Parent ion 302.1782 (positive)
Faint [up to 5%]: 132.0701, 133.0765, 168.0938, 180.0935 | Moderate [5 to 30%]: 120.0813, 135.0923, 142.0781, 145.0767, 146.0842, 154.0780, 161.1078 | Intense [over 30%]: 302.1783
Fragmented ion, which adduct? [M+H]+. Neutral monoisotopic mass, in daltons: 301.1703. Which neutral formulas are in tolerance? C13H21F2N5O (-1.6 ppm), C16H20FN5 (+2.2 ppm), C15H24FNO4 (+6.6 ppm); 14 CHNOPSFCl formulas within 10 ppm. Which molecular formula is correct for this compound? C16H20FN5. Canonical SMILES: Cc1nccc(C2CCCN(c3nc(C)nc(C)c3F)C2)n1. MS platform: Bruker timsTOF Pro 2. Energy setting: 20/40/60 eV combined. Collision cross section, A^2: 166.3.
